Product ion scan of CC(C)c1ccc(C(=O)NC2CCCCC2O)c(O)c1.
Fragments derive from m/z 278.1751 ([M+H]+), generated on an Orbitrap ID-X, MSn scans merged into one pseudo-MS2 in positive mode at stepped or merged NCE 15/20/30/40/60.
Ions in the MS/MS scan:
above 30% of base peak: m/z 98.096 116.107 148.052 163.075 278.175
5-30%: m/z 56.049 65.039 79.054 81.070 91.054 107.049 119.049 120.057 260.165
below 5%: m/z 95.049
